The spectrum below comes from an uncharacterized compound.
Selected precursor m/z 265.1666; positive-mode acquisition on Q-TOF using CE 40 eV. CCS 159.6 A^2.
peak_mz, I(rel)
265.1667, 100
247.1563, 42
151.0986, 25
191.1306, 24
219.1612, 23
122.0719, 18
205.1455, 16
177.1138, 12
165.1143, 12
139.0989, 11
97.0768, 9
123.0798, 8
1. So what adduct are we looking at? [M+H]+
2. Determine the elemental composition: C13H20N4O2
3. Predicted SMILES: CN(C)c1nccc(N2CCCC(CC(=O)O)C2)n1
